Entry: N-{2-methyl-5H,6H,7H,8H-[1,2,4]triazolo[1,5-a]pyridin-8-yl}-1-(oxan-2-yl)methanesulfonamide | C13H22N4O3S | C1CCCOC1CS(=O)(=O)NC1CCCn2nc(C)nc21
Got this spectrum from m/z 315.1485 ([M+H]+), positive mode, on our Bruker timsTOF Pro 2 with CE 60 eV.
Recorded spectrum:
[136.0876:1.00]
[68.0506:0.09]
[79.0551:0.07]
[81.0706:0.05]
[95.0614:0.05]
[151.0987:0.04]
[84.0565:0.03]
[134.0721:0.03]
[69.0455:0.03]
[77.0397:0.03]
[78.0343:0.03]
[108.0817:0.02]
[97.0647:0.02]
CCS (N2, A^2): 169.3
